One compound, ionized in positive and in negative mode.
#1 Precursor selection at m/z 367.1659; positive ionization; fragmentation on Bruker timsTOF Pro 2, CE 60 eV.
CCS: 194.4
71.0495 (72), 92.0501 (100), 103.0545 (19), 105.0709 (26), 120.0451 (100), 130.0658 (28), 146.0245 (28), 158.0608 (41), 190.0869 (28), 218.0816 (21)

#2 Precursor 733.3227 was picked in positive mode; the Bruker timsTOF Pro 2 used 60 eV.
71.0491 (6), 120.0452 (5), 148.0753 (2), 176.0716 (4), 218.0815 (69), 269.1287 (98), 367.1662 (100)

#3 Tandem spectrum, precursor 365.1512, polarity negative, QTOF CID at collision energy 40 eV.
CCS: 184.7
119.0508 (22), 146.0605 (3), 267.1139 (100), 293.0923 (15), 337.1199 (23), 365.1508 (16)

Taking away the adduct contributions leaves 366.1586 from 367.1659 as [M+H]+; 366.1577 from 733.3227 as [2M+H]+; 366.1585 from 365.1512 as [M-H]-.
Formula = C21H22N2O4
Fragments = from the [2M+H]+ precursor, 367.1662 C21H23N2O4+; 269.1287 C16H17N2O2+; 218.0815 C12H12NO3+; 120.0452 C7H6NO+; 71.0491 C4H7O+
Smiles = O=C(Nc1cccc(C(=O)N2CCc3ccc(O)cc3C2)c1)C1CCCO1
